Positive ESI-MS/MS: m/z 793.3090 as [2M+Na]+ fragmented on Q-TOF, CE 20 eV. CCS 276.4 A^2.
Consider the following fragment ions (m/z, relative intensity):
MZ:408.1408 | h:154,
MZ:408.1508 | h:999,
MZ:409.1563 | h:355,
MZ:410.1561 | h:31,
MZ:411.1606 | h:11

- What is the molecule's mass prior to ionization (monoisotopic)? 385.1602
- Provide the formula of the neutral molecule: C21H21F2N3O2
